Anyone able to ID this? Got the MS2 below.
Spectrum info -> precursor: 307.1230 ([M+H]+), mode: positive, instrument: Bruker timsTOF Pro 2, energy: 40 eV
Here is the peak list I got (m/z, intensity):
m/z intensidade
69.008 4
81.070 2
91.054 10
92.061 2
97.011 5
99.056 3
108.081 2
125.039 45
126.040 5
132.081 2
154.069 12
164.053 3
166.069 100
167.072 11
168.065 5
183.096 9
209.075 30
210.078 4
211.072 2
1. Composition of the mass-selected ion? C14H19N4O2S+
2. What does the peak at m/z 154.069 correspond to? C8H12NS+
3. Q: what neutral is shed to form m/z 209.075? C4H6N2O
4. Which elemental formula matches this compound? C14H18N4O2S
5. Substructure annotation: urea; thiazole
6. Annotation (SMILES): Cc1nc2c(s1)CCCC2CNC(=O)Nc1nocc1C
